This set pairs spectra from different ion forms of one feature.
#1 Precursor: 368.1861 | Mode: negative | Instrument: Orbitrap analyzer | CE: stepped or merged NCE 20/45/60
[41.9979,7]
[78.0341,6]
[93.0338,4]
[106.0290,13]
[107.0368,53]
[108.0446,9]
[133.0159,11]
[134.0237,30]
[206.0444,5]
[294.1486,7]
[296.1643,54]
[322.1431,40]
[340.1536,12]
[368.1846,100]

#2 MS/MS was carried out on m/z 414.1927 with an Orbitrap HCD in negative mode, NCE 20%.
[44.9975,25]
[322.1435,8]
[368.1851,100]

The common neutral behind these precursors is 369.1934 from 368.1861 as [M-H]-; 369.1945 from 414.1927 as [M+HCOO]-.
Elemental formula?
C22H27NO4
Peak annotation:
from the [M+HCOO]- precursor, 368.1851 C22H26NO4-, 322.1435 C20H20NO3-, 44.9975 CHO2-
Elucidated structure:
CCOC(=O)c1cc(NC(=O)C(C)c2ccc(CC(C)C)cc2)ccc1O
So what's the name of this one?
ethyl 2-hydroxy-5-{[2-(4-isobutylphenyl)propanoyl]amino}benzoate
